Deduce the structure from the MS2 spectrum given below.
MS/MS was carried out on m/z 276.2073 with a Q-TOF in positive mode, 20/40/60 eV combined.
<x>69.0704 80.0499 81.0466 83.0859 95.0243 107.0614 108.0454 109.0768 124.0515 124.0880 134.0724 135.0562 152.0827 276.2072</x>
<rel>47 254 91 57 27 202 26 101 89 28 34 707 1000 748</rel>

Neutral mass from [M+H]+: 276.2073 - 1.0073 = 275.2000 Da.
Formula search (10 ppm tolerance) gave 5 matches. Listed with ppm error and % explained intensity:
C16H25N3O +0.9 ppm, 97%
C13H26FN3O2 -3.2 ppm, 7%
C14H30NO2P -5.1 ppm, 7%
C9H22FN9 +6.6 ppm, 18%
In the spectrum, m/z 152.0827 is attributed to C7H10N3O+ from C16H25N3O, which C9H22FN9 cannot reproduce.
Fragment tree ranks C16H25N3O first (+0.9 ppm, RDBE 6).
Fragment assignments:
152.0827 C7H10N3O+, loss of C9H16
135.0562 C7H7N2O+, loss of C9H19N
124.0515 C5H6N3O+, loss of C11H20
109.0768 C6H9N2+, loss of C10H17NO
107.0614 C6H7N2+, loss of C10H19NO
83.0859 C6H11+, loss of C10H15N3O
81.0466 C4H5N2+, loss of C12H21NO
80.0499 C5H6N+, loss of C11H20N2O
69.0704 C5H9+, loss of C11H17N3O
Portions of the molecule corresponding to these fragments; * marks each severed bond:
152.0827 *NC(=O)c1c[nH]nc1C1CC1
135.0562 *C(=O)c1c[nH]nc1C1CC1
109.0768 *c1c[nH]nc1C1CC1
107.0614 *c1c[nH]nc1C1CC1
It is N-(2-butylcyclopentyl)-3-cyclopropyl-1H-pyrazole-4-carboxamide, C16H25N3O; SMILES string C(CCC)C1CCCC1NC(=O)c1c[nH]nc1C1CC1.
